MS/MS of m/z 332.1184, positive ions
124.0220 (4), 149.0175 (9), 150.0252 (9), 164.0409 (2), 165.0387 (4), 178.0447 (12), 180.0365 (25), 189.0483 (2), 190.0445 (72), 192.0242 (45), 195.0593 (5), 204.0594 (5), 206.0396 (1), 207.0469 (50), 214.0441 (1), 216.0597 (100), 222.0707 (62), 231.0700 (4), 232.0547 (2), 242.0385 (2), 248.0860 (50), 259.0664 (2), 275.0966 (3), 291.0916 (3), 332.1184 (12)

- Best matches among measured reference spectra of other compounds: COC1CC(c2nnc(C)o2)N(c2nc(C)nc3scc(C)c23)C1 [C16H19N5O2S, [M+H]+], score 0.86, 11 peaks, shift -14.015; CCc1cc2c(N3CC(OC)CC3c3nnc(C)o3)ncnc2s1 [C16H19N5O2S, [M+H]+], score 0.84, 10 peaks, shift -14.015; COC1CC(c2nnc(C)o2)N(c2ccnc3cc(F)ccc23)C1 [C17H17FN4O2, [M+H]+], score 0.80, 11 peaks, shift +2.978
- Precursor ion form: [M+H]+
- Which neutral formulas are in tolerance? C15H14F5N3 (+1.0 ppm), C15H17N5O2S (+2.5 ppm), C9H17ClF3N7O (-7.2 ppm); 61 CHNOPSFCl formulas within 10 ppm
- Formula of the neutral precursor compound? C15H17N5O2S
- What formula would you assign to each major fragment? 248.0860 C12H14N3OS+; 222.0707 C10H12N3OS+; 216.0597 C11H10N3S+; 190.0445 C9H8N3S+; 178.0447 C8H8N3S+
- Give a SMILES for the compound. c1(C)nnc(C2CC(OC)CN2c2ncnc3sc(C)cc23)o1
- Which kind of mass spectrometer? Bruker timsTOF Pro 2
- Collision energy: 40 eV
- Collision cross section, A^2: 175.1
